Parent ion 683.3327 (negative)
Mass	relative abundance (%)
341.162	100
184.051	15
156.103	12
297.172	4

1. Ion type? [2M-H]-
2. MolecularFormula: C18H22N4O3
3. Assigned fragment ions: 341.162 C18H21N4O3-, 184.051 C10H6N3O-, 156.103 C8H14NO2-
4. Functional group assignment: carboxylic acid; amide; benzene ring; piperidine
5. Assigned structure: n1(CC(=O)N2CCCC(CCC(=O)O)C2)cnc(-c2ccccc2)n1
6. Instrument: Bruker timsTOF Pro 2
7. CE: stepped 20/40/60 eV
8. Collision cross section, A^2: 259.7
